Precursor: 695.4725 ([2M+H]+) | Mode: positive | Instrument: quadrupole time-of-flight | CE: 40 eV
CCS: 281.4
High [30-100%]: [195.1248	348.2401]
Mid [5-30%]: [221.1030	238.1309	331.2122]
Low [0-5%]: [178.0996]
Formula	C18H29N5O2
Smiles	Cn1cc(C2CN(C(=O)NC3CCCC(C)(C)C3)CC2C(N)=O)cn1
Name	(3R,4S)-N1-(3,3-dimethylcyclohexyl)-4-(1-methyl-1H-pyrazol-4-yl)pyrrolidine-1,3-dicarboxamide
